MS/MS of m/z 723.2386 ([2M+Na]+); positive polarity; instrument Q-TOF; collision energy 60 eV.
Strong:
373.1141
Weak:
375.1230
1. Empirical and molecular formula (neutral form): C18H17F3N2O2
2. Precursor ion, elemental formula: C36H34F6N4NaO4+
